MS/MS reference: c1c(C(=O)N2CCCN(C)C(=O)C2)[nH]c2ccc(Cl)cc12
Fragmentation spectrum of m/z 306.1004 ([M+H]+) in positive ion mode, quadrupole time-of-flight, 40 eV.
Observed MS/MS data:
TALL (> 30 %): 178.0060
MEDIUM (5–30 %): 150.0110; 127.0870; 123.0002
CCS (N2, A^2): 169.3
